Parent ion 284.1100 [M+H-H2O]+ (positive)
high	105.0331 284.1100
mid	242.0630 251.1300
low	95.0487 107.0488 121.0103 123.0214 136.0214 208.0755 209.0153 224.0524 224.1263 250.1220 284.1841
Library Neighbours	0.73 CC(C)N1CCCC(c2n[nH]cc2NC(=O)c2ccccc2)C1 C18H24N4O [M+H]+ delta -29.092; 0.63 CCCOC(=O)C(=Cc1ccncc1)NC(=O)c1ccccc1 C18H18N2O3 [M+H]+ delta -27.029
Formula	C17H19NO2S
Rdbe	9
Smiles	CC(C)n1cccc(C(O)CC(=O)c2ccccc2)c1=S
Instrument	Orbitrap ID-X
Collision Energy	NCE 20
